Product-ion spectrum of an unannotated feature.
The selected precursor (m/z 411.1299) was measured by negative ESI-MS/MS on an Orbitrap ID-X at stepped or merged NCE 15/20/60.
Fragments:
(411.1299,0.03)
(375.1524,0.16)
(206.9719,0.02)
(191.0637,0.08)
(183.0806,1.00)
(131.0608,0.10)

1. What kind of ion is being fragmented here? [M+Cl]-
2. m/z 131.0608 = C8H7N2-
3. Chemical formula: C23H24N2OS
4. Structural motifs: aniline nitrogen, thiol, benzene ring
5. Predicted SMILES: Cc1ccccc1NC(S)=NCCOc1ccccc1Cc1ccccc1
